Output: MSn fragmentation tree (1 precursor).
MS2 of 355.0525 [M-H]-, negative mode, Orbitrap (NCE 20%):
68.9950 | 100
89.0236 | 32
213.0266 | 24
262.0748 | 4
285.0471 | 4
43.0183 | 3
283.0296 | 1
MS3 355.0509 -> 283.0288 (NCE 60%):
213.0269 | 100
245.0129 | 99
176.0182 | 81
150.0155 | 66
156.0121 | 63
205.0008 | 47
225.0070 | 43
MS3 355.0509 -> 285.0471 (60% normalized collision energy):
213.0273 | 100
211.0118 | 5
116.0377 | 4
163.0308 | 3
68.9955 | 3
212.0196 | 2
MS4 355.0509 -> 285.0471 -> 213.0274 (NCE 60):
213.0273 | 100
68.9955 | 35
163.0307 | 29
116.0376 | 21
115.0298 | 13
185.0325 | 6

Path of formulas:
C13H9F6N2O3- -(C3H2O2)-> C10H7F6N2O- -(CH3F3)-> C9H4F3N2O-
Formula: C13H10F6N2O3
Smiles: CCOC(=O)N1C(=O)c2ccccc2NC1(C(F)(F)F)C(F)(F)F
